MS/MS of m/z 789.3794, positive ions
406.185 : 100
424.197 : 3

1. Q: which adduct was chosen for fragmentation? [2M+Na]+
2. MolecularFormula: C20H25N5O3
3. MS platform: Bruker timsTOF Pro 2
4. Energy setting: stepped 20/40/60 eV
5. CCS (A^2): 274.5
